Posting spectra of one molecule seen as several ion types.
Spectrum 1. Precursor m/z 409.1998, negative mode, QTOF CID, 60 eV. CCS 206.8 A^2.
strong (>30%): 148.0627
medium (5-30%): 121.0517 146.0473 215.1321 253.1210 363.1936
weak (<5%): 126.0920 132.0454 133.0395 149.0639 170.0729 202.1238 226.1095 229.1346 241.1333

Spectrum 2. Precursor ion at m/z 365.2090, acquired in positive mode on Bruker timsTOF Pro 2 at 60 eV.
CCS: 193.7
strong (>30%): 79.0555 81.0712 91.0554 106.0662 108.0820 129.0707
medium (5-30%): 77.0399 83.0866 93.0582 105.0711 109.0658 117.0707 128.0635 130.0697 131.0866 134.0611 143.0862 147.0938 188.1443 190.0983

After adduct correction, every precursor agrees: 364.2016 from 409.1998 as [M+HCOO]-; 364.2017 from 365.2090 as [M+H]+.
{"formula": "C20H24N6O", "fragments": "from the [M+H]+ precursor, 108.0820 C7H10N+, 106.0662 C7H8N+, 91.0554 C7H7+, 81.0712 C6H9+, 79.0555 C6H7+", "smiles": "Cn1ncc2c(NCc3cccc(NC(=O)C4CCCCC4)c3)ncnc21"}
